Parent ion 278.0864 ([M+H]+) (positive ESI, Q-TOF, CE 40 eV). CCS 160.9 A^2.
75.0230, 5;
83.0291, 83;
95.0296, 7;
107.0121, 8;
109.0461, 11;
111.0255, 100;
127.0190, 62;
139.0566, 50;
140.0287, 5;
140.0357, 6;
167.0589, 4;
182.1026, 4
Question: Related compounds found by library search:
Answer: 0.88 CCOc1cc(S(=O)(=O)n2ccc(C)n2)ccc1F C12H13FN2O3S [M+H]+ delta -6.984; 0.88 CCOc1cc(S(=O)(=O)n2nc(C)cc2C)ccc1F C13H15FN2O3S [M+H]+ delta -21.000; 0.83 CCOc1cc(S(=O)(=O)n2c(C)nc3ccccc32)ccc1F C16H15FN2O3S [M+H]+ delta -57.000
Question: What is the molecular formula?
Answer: C11H16FNO4S
Question: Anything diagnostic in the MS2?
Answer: 109.0461 = fluorobenzyl
Question: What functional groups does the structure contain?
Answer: alcohol; sulfonamide; benzene ring; aryl fluoride
Question: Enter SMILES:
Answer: CCOc1cc(S(=O)(=O)NCC(C)O)ccc1F
